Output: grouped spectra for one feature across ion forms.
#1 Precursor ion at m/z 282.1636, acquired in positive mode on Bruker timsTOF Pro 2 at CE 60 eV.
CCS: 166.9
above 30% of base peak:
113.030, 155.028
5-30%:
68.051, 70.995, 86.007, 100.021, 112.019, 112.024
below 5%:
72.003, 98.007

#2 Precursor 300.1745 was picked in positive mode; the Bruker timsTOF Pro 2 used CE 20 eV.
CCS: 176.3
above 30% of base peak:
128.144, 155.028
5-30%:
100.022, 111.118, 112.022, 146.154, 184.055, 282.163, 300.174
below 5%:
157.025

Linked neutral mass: 299.1669 from 282.1636 as [M+H-H2O]+; 299.1672 from 300.1745 as [M+H]+
formula: C14H25N3O2S
fragments: from the [M+H-H2O]+ precursor, 155.028 C6H7N2OS+; 113.030 C5H7NS+; 112.024 C5H6NS+; 100.021 C4H6NS+; 86.007 C3H4NS+
smiles: Cc1ncc(CNC(=O)NCC(C)(C)C(O)C(C)C)s1
